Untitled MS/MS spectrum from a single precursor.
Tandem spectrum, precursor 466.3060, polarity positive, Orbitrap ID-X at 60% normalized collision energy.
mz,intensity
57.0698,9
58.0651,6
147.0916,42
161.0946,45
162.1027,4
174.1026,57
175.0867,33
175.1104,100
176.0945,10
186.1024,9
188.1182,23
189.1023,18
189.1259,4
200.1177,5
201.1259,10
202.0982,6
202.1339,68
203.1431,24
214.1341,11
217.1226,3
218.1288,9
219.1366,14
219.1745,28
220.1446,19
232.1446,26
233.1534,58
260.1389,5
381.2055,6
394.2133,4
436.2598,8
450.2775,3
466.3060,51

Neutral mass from [M+H]+: 466.3060 - 1.0073 = 465.2987 Da.
Candidate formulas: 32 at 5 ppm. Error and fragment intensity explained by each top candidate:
C28H39N3O3 -0.9 ppm, 98%
C23H40ClN7O +0.9 ppm, 97%
C22H40N7O2P +1.3 ppm, 96%
C21H36FN9O2 +2.4 ppm, 96%
C25H40FN3O4 -3.4 ppm, 97%
Tie-break: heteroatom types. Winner C28H39N3O3 (-0.9 ppm, RDBE 11); runner-up C23H40ClN7O needs more element kinds.
The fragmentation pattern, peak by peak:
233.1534 C15H21O2+, loss of C13H19N3O
202.1339 C12H16N3+, loss of C16H24O3
175.1104 C10H13N3+, loss of C18H27O3
174.1026 C10H12N3+, loss of C18H28O3
161.0946 C9H11N3+, loss of C19H29O3
Correct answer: CC(C)(C)c1cc(C(=O)Cn2c(NCCCO)nc3cc(C)c(C)cc32)cc(C(C)(C)C)c1O with formula C28H39N3O3
